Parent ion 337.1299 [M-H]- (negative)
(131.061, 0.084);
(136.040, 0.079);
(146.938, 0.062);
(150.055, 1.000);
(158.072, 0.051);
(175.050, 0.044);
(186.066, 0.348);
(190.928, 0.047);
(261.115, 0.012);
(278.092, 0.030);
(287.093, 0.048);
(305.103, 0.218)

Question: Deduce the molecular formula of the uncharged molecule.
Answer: C18H18N4O3
Question: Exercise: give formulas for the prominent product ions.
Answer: 305.103 C17H13N4O2-; 287.093 C17H11N4O-; 186.066 C10H8N3O-; 175.050 C9H7N2O2-; 158.072 C9H8N3-; 150.055 C8H8NO2-; 136.040 C7H6NO2-; 131.061 C8H7N2-
Question: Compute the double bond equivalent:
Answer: 12
Question: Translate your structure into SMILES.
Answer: COC(=O)c1ccccc1NC(=O)CNCn1cnc2ccccc21
Question: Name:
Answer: methyl 2-({[(1H-benzimidazol-1-ylmethyl)amino]acetyl}amino)benzoate
Question: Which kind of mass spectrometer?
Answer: Orbitrap ID-X
Question: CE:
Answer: 20% (normalized)
